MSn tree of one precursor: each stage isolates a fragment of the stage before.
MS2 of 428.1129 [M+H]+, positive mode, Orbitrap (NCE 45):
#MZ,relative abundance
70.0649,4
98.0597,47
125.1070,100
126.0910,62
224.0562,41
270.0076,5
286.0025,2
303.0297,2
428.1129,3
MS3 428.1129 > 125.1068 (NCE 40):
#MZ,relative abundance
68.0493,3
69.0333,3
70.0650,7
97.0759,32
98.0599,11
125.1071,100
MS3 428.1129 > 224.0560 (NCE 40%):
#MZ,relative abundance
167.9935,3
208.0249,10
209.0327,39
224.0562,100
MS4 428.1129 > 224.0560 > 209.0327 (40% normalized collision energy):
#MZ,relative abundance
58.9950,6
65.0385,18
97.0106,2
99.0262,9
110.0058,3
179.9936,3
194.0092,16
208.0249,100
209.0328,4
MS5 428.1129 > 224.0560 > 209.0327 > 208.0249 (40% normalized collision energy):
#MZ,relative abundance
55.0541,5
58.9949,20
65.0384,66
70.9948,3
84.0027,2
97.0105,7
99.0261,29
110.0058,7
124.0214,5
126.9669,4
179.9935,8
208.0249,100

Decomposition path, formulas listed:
C18H26N3O3S3+ -(C11H13NO3S3)-> C7H13N2+
C18H26N3O3S3+ -(C7H12N2O3S)-> C11H14NS2+ -(CH3)-> C10H11NS2+ -(H)-> C10H10NS2+
1. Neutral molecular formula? C18H25N3O3S3
2. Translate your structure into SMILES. CC(C)(C)c1csc(-c2csc(S(=O)(=O)NCCCN3CCCC3=O)c2)n1
